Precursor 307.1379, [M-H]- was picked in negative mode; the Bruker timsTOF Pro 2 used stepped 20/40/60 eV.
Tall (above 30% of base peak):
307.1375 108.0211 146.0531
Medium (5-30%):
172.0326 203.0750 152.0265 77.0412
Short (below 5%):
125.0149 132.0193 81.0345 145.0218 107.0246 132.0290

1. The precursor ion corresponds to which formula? C15H17F2N4O-
2. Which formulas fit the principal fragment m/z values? 203.0750 C7H9F2N4O-; 172.0326 C6H4F2N3O-; 152.0265 C6H3FN3O-; 146.0531 C5H6F2N3-; 132.0193 C6H2N3O-; 108.0211 C4H2N3O-
3. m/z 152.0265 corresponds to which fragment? C6H3FN3O-
4. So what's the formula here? C15H18F2N4O
5. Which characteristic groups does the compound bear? urea, benzene ring, pyrazole
6. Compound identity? 3-[1-(2,2-difluoroethyl)-1H-pyrazol-4-yl]-1-methyl-1-(1-phenylethyl)urea
7. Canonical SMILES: CC(c1ccccc1)N(C)C(=O)Nc1cnn(CC(F)F)c1
